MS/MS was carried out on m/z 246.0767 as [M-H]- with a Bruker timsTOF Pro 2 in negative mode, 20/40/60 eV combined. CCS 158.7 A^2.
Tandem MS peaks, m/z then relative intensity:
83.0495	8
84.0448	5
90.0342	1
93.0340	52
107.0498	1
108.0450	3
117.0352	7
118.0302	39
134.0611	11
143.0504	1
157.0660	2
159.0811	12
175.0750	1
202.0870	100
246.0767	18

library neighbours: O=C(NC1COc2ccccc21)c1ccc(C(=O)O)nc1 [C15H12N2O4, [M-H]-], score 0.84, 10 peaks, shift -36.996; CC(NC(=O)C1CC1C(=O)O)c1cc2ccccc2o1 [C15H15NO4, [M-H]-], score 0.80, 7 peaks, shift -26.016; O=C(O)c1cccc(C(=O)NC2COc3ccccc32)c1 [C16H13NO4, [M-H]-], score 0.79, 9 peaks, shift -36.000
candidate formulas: C11H15F2NOS (-1.1 ppm), C13H13NO4 (-1.9 ppm), C8H16F3NO2S (-5.7 ppm); 12 CHNOPSFCl formulas within 10 ppm
formula: C13H13NO4
fragments: 202.0870 C12H12NO2-; 134.0611 C8H8NO-; 118.0302 C7H4NO-; 117.0352 C8H5O-; 93.0340 C6H5O-; 84.0448 C4H6NO-
neutral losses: CO2 (carbon dioxide) to 202.0870
smiles: O=C(O)C1(C(=O)NC2COc3ccccc32)CC1
name: 1-[(2,3-dihydro-1-benzofuran-3-yl)carbamoyl]cyclopropane-1-carboxylic acid
